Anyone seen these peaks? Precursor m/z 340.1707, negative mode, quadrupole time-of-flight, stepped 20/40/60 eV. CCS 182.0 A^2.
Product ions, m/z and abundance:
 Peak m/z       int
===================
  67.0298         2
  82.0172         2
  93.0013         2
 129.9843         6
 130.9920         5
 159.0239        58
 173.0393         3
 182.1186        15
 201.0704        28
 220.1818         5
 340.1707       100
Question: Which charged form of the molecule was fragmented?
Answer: [M-H]-
Question: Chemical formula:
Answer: C16H27N3O3S
Question: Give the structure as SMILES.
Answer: CC1CCCCC1NC(=O)C(C)S(=O)(=O)c1nccn1C(C)C
